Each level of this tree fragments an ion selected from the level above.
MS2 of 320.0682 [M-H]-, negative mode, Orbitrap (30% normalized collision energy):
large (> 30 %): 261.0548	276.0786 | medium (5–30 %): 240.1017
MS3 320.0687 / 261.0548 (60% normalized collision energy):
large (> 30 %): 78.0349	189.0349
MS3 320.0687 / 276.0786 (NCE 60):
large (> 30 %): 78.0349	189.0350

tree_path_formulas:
C16H15ClNO4-, minus C2H3O2 gives C14H12ClNO2-
C16H15ClNO4-, minus CO2 gives C15H15ClNO2-
1. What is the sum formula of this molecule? C16H16ClNO4
2. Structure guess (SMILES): CCOC(=O)c1cc(-c2cc(Cl)ccc2C(=O)O)n(C)c1C
